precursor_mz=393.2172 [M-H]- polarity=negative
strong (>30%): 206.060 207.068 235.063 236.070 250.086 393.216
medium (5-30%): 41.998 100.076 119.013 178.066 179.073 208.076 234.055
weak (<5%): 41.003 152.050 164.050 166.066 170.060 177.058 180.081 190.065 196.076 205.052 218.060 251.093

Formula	C24H30N2O3
Diagnostic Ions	41.998 = cyanate
Smiles	CCOc1ccc(C(CNC(=O)CC(C)C)c2c[nH]c3ccccc23)cc1OC
Instrument	Orbitrap ID-X, MSn scans merged into one pseudo-MS2
Collision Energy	stepped or merged NCE 20/40/45/60
